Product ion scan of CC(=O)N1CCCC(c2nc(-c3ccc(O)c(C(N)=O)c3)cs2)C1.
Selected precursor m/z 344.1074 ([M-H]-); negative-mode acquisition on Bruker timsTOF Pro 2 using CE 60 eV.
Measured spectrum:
strong (>30%): 174.002 [C9H4NOS-] 172.994 [C9H3NOS-] 149.007 147.999
medium (5-30%): 117.034
weak (<5%): 121.012 [C7H5S-]
Collision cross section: 190.7
